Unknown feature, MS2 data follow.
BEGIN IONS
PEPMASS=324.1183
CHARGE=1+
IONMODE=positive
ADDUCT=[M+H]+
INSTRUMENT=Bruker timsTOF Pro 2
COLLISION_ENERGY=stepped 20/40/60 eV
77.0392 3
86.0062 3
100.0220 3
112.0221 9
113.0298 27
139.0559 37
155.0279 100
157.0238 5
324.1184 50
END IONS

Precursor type [M+H]+; M(neutral) = 324.1183 - 1.0073 = 323.1110 Da.
Elemental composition C15H18FN3O2S (+2.0 ppm, RDBE 8), picked from 54 formulas within 10 ppm.
Formulas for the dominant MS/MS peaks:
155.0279 C6H7N2OS+, loss of C9H12FNO
139.0559 C8H8FO+, loss of C7H11N3OS
113.0298 C5H7NS+, loss of C10H12FN2O2
112.0221 C5H6NS+, loss of C10H13FN2O2
100.0220 C4H6NS+, loss of C11H13FN2O2
Name: 1-[(3-fluoro-4-methoxyphenyl)methyl]-1-methyl-3-[(4-methyl-1,3-thiazol-5-yl)methyl]urea; Formula: C15H18FN3O2S; SMILES: COc1ccc(CN(C)C(=O)NCc2scnc2C)cc1F
